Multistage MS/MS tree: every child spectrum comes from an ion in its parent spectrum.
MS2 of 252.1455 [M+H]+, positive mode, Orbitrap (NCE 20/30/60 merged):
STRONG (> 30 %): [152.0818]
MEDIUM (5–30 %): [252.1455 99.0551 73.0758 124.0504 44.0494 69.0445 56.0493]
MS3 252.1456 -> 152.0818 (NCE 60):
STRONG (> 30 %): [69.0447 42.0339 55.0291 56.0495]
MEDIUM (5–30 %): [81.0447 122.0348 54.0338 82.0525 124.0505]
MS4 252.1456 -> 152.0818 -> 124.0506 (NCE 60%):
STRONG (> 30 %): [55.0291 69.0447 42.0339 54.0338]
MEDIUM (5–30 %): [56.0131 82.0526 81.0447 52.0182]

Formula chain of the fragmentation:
C11H18N5O2+ -(C4H8N2O)-> C7H10N3O+ -(C2H4)-> C5H6N3O+
Q: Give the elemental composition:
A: C11H17N5O2
Q: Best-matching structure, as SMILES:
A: CCc1nn(C)cc1NC(=O)N1CCNC(=O)C1
